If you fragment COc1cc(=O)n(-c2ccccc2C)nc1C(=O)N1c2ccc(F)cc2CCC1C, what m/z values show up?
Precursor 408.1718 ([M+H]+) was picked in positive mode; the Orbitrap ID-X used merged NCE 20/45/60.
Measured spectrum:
strong (>30%): 119.0606 150.0352 408.1719
medium (5-30%): 91.0541 109.0649 136.0560 164.0511 164.0876 243.0768 261.0873
weak (<5%): 65.0383 150.0718 192.0828
